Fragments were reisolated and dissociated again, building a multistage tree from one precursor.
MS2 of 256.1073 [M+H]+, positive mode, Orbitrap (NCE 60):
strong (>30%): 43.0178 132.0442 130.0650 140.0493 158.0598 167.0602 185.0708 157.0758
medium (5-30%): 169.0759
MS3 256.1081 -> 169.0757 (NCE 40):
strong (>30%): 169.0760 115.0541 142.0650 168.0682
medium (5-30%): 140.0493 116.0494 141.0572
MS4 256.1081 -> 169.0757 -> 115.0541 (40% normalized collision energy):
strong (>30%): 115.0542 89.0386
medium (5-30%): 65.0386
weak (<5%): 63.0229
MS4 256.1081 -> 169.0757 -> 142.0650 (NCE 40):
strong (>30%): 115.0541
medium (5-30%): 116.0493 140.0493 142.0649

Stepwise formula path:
C14H14N3O2+ -(C3H5NO2)-> C11H9N2+ -(C2H2N2)-> C9H7+
C14H14N3O2+ -(C3H5NO2)-> C11H9N2+ -(CHN)-> C10H8N+
Formula	C14H13N3O2
Smiles	N#CC1CN(C(C)=O)CC12C(=O)Nc1ccccc12
